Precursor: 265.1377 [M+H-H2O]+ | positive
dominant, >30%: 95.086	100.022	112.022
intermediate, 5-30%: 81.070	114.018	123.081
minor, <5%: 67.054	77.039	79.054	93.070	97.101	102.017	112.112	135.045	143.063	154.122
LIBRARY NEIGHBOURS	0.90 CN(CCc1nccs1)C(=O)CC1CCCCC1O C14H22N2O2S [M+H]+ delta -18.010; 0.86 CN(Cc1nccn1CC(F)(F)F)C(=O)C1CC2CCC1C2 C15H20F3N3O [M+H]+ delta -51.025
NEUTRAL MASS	282.1402
CANDIDATE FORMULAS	C14H22N2O2S (+2.8 ppm), C19H19FO (-3.6 ppm), C13H24ClFO3 (+4.2 ppm), C7H19FN8OS (+8.3 ppm); 21 CHNOPSFCl formulas within 10 ppm
FORMULA	C14H22N2O2S
FRAGMENTS	123.081 C8H11O+, 112.022 C5H6NS+, 100.022 C4H6NS+, 97.101 C7H13+, 95.086 C7H11+, 93.070 C7H9+, 81.070 C6H9+, 67.054 C5H7+
SMILES	CN(CCc1nccs1)C(=O)CC1(O)CCCCC1
INSTRUMENT	Bruker timsTOF Pro 2
COLLISION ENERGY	40 eV
CCS	161.8
